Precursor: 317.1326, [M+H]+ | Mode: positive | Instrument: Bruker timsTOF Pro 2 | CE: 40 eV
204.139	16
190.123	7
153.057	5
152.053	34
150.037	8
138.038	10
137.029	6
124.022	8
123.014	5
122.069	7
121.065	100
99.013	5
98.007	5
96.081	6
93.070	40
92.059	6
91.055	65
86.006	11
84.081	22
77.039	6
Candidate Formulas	C10H20N8S2 (+0.3 ppm), C17H20N2O2S (+2.5 ppm), C16H22ClFO3 (+3.7 ppm), C12H21ClN6S (+5.2 ppm), C14H21F5S (-9.8 ppm); 53 CHNOPSFCl formulas within 10 ppm
Formula	C17H20N2O2S
Diagnostic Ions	84.081 = tetrahydropyridinium (piperidine type)
Smiles	Cc1ccc(OCC(=O)N2CCCCC2c2nccs2)cc1
